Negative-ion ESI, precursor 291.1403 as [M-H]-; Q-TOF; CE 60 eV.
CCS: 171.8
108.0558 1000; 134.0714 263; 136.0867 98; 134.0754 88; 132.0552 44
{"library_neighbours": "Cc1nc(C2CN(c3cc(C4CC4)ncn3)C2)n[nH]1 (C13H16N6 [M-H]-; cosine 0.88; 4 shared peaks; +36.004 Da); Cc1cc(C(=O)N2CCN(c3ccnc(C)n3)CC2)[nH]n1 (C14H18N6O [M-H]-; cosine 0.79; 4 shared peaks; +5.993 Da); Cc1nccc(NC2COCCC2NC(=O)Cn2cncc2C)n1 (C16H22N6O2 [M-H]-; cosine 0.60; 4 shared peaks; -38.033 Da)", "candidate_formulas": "C17H21FO3 (+0.4 ppm), C13H20N6S (+1.9 ppm), C12H21F5O2 (+4.8 ppm), C17H24O2S (-7.3 ppm); 21 CHNOPSFCl formulas within 10 ppm", "formula": "C13H20N6S", "smiles": "CC(C)c1nsc(NCCc2nnc3n2CCCC3)n1"}
